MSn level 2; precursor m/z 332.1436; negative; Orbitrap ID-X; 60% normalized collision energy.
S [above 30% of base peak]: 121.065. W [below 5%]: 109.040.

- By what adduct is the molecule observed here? [M-H]-
- Exact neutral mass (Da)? 333.1511
- Formula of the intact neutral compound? C17H23N3O2S
- Functional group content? amide, benzene ring
- Report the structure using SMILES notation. Cc1ccc(OCCCC(=O)Nc2nnc(C(C)C)s2)c(C)c1
